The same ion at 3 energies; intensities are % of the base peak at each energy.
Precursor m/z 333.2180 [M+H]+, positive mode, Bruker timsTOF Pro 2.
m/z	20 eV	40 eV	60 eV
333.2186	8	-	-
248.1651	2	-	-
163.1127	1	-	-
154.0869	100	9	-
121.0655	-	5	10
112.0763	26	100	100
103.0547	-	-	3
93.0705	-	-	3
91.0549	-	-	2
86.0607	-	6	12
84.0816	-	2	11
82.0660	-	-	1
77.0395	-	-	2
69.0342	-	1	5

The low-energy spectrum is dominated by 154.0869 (C8H12NO2+), the high-energy spectrum by 112.0763 (C6H10NO+).
Question: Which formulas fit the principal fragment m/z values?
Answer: 154.0869 C8H12NO2+, 112.0763 C6H10NO+, 86.0607 C4H8NO+, 84.0816 C5H10N+
Question: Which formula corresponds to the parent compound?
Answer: C19H28N2O3
Question: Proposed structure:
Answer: CC(C)Oc1ccc(CCNC(=O)CC(C)N2CCCC2=O)cc1
